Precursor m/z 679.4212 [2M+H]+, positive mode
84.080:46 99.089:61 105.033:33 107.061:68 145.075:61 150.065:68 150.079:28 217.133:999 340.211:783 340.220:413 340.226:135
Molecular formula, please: C19H25N5O
Exercise: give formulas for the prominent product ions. 340.211 C19H26N5O+; 217.133 C13H17N2O+; 107.061 C6H7N2+
Functional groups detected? amide; tertiary amine; aniline nitrogen; benzene ring; piperazine; pyrazole
What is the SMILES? CCN1CCN(c2ccc(C(=O)N3CCc4[nH]ncc4C3)cc2)CC1
Give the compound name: 1-ethyl-4-(4-{1H,4H,5H,6H,7H-pyrazolo[4,3-c]pyridine-5-carbonyl}phenyl)piperazine
Which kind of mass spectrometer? Bruker timsTOF Pro 2
Energy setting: 60 eV
